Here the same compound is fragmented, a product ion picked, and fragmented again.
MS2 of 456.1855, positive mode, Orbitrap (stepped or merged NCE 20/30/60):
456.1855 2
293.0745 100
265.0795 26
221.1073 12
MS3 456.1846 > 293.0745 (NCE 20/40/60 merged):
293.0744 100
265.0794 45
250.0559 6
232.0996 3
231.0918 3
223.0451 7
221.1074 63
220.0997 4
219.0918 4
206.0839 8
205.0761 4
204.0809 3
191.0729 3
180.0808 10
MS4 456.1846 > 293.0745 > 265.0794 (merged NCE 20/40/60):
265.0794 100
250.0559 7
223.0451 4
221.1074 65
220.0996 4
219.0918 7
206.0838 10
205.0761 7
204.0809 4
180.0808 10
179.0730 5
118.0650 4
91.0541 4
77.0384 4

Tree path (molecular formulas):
C26H26N5OS+ -(C9H13N3)-> C17H13N2OS+ -(CO)-> C16H13N2S+
{"adduct": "[M+H]+", "formula": "C26H25N5OS", "name": "1-{8-METHYL-6-PHENYL-4H,5H,6H-THIENO[2,3-E]INDAZOLE-2-CARBONYL}-4-(PYRIDIN-2-YL)PIPERAZINE", "smiles": "Cc1nn(-c2ccccc2)c2c1-c1sc(C(=O)N3CCN(c4ccccn4)CC3)cc1CC2"}
